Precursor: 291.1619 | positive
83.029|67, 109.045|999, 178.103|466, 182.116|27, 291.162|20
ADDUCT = [M+H]+
CANDIDATE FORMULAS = C15H19FN4O (+1.2 ppm), C14H23FO5 (+5.8 ppm), C9H21F3N4O3 (-6.7 ppm); 17 CHNOPSFCl formulas within 10 ppm
FORMULA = C15H19FN4O
FRAGMENTS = 178.103 C11H13FN+, 109.045 C7H6F+
NAME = 5-({cyclopropyl[(2-fluorophenyl)methyl]amino}methyl)-N,N-dimethyl-1,2,4-oxadiazol-3-amine
SMILES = CN(C)c1noc(CN(Cc2ccccc2F)C2CC2)n1
INSTRUMENT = Bruker timsTOF Pro 2
COLLISION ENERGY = 20/40/60 eV combined
CCS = 162.8
